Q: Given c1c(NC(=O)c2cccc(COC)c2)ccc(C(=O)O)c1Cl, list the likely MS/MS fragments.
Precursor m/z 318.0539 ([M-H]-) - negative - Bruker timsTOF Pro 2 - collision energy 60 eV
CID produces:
major (above 30% of base peak): 157.054; 188.072
moderate (5-30%): 89.040; 116.013; 151.990; 158.037; 160.076; 161.061; 205.054; 206.062; 207.069; 243.045
CCS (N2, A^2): 176.5
